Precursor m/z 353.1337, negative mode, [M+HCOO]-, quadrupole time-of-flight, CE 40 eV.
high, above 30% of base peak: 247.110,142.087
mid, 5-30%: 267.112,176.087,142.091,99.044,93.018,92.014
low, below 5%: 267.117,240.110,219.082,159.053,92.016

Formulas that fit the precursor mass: C13H19F3N2O3 (+2.3 ppm), C9H18F2N8S (+3.8 ppm), C8H20ClF3N6O (+5.1 ppm), C11H19ClF2N6 (+8.8 ppm); 34 CHNOPSFCl formulas within 10 ppm
Composition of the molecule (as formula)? C13H19F3N2O3
Formula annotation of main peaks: 240.110 C9H15F3N2O2-; 142.087 C7H12NO2-; 99.044 C3H6F3-; 92.014 C5H2NO-
What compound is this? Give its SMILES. COCC1(C(=O)N2CC(C(N)=O)C(C(F)(F)F)C2)CCC1
